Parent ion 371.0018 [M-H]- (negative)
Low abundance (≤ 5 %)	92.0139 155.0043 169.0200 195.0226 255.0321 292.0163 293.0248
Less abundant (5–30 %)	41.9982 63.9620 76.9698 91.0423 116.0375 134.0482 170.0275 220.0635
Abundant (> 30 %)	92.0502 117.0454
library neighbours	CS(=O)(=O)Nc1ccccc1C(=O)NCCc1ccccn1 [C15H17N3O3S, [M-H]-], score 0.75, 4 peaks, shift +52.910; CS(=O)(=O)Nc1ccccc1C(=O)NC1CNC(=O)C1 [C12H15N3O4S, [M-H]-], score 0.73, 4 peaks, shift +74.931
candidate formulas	C12H2F2N10OS (-3.0 ppm), C15H14Cl2N2O3S (-3.1 ppm), C14H11ClF5O2P (-3.9 ppm); 98 CHNOPSFCl formulas within 5 ppm
formula	C15H14Cl2N2O3S
smiles	CS(=O)(=O)Nc1ccc(C(=O)NCc2ccc(Cl)cc2Cl)cc1
instrument	Orbitrap ID-X
collision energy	60% (normalized)
